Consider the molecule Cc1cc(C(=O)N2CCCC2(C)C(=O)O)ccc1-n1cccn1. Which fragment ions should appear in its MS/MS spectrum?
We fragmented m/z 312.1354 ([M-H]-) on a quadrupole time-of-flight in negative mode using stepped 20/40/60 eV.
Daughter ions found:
msms = {110.061: 4, 156.068: 5, 157.077: 100, 224.083: 4, 226.099: 6, 239.119: 19, 240.113: 4, 266.130: 17, 268.146: 34, 312.135: 65}
Ion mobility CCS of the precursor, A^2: 177.3
